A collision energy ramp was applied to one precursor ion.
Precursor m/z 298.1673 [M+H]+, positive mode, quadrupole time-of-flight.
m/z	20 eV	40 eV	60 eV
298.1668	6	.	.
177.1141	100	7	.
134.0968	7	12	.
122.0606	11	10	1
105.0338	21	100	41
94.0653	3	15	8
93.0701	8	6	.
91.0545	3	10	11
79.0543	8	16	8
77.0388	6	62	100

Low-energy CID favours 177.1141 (C9H13N4+), whereas high-energy CID favours 77.0388 (C6H5+).
What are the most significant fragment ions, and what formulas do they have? 177.1141 C9H13N4+, 134.0968 C9H12N+, 122.0606 C7H8NO+, 105.0338 C7H5O+, 94.0653 C6H8N+, 79.0543 C6H7+, 77.0388 C6H5+. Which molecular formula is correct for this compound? C16H19N5O. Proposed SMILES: C=CCn1nnc(C2(NC(=O)c3ccccc3)CCCC2)n1. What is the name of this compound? N-{1-[2-(prop-2-en-1-yl)-2H-1,2,3,4-tetrazol-5-yl]cyclopentyl}benzamide.
